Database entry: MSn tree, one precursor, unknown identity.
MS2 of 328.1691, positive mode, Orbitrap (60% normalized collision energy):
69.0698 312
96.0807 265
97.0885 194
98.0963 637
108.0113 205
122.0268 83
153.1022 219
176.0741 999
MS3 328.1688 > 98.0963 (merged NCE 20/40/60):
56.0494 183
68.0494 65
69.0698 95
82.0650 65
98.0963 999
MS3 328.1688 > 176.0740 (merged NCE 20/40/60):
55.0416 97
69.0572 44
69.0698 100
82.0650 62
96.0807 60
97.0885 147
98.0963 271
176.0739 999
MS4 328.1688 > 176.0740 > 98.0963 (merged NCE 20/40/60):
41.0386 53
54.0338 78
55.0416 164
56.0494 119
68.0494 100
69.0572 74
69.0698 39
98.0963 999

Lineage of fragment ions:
C15H26N3O3S+ -(C9H14N2O3S)-> C6H12N+
C15H26N3O3S+ -(C8H12N2O)-> C7H14NO2S+ -(CH2O2S)-> C6H12N+
adduct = [M+H]+
formula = C15H25N3O3S
smiles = CC(C)(C)c1ccc(=O)n(CC2CCN(S(C)(=O)=O)CC2)n1
